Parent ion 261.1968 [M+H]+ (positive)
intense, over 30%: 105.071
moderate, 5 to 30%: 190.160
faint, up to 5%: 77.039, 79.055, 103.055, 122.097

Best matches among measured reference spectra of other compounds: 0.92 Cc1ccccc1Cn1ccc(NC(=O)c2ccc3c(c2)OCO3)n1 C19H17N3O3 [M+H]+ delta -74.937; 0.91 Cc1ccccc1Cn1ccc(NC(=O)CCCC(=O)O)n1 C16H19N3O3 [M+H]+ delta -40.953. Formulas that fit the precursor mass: C16H24N2O (+2.5 ppm), C15H29ClO (-4.5 ppm), C9H21FN8 (+8.5 ppm); 5 CHNOPSFCl formulas within 10 ppm. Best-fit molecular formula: C16H24N2O. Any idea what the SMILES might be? CC(N)C(=O)N(CCc1ccccc1)C1CCCC1. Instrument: Bruker timsTOF Pro 2. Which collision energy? 40 eV. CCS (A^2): 161.5.
